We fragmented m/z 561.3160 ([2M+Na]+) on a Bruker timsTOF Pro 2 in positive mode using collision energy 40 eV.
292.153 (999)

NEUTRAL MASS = 269.1627
FORMULA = C14H23NO4
FRAGMENTS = 292.153 C14H23NNaO4+
